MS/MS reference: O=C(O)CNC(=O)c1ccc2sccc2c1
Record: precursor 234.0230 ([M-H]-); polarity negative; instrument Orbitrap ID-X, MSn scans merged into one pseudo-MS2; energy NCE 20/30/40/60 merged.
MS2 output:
56.9802:48 133.0114:100[C8H5S-] 190.0328:22[C10H8NOS-] 234.0224:14[C11H8NO3S-]
